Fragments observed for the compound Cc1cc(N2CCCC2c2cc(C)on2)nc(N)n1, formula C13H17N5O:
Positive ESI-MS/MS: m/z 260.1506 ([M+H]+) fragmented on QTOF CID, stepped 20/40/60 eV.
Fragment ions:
260.151/100, 177.114/58, 160.087/4, 150.090/19, 149.083/22, 137.083/6, 123.079/6, 109.064/9, 108.056/11, 82.052/6, 70.065/3, 67.029/4
